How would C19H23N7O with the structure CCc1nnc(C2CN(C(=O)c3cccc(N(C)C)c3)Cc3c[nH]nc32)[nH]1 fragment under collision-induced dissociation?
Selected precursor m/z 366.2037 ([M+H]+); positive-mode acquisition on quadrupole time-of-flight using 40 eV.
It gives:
202.110 100 C10H12N5+
190.110 7 C9H12N5+
185.083 3 C10H9N4+
175.099 10 C9H11N4+
174.103 3
148.076 66 C9H10NO+
120.082 56 C8H10N+
105.058 3 C7H7N+
Ion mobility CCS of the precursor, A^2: 189.8
